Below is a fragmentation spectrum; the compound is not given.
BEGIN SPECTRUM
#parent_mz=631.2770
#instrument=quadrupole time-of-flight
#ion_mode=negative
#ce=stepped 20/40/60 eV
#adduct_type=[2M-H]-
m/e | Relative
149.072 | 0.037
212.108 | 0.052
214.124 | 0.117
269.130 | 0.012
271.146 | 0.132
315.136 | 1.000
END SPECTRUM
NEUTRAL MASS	316.1423
PRECURSOR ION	C34H39N4O8-
FRAGMENTS	315.136 C17H19N2O4-; 271.146 C16H19N2O2-; 214.124 C14H16NO-; 212.108 C14H14NO-; 149.072 C8H9N2O-
FORMULA	C17H20N2O4
GROUPS	carboxylic acid, amide, benzene ring
SMILES	O=C(O)CNC(=O)c1ccc(NC(=O)CC2=CCCCC2)cc1
